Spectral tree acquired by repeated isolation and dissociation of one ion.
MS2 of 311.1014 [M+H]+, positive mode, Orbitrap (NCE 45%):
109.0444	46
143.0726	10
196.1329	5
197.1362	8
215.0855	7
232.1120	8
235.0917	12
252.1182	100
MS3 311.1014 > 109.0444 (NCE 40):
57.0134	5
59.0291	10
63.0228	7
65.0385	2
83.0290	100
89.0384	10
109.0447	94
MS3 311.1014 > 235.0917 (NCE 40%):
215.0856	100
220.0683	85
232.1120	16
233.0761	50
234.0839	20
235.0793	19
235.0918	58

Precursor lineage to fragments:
C18H16FN2S+ -(C11H10N2S)-> C7H6F+
C18H16FN2S+ -(CH4N2S)-> C17H12F+
Formula	C18H15FN2S
Smiles	Fc1ccc(C2NC(=S)NC3=C2CCc2ccccc23)cc1
